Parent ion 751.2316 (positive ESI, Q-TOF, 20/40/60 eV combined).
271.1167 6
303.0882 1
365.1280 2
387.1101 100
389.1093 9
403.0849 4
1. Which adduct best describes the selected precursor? [2M+Na]+
2. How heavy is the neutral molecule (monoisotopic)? 364.1205
3. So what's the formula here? C16H20N4O4S
4. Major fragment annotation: 271.1167 C12H16N4NaO2+
5. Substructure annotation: lactone, thioether, pyrimidine
6. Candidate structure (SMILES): Cc1nc(SC2CCOC2=O)c2c(=O)n(C)c(=O)n(CC(C)C)c2n1
